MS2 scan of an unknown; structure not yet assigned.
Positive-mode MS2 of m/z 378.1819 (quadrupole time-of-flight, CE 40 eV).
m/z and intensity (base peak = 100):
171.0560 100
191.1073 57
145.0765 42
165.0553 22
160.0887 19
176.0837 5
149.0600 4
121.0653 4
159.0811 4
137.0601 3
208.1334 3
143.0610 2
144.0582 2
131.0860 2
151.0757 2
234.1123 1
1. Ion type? [M+H]+
2. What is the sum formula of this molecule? C22H23N3O3
3. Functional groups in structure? methoxy; urea; benzene ring; pyridine; pyrrolidine
4. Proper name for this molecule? 2-(3,4-dimethoxyphenyl)-N-(quinolin-8-yl)pyrrolidine-1-carboxamide
5. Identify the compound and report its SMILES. c1(OC)ccc(C2CCCN2C(=O)Nc2cccc3cccnc23)cc1OC
